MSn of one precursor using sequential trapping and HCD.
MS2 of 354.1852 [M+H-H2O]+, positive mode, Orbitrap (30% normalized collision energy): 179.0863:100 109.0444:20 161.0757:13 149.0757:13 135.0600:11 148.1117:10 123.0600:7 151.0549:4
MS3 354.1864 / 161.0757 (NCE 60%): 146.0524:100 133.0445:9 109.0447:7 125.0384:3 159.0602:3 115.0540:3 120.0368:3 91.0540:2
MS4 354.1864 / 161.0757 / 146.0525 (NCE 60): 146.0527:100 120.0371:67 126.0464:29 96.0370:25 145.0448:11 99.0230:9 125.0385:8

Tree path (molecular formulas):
C22H25FNO2+, minus C11H15NO2 gives C11H10F+, minus CH3 gives C10H7F+
What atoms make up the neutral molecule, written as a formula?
C22H26FNO3
Structure, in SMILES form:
C1COCCC1(C(=O)NCC(O)c1cc(C)cc(C)c1)c1ccc(F)cc1
Compound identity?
N-[2-(3,5-dimethylphenyl)-2-hydroxyethyl]-4-(4-fluorophenyl)oxane-4-carboxamide
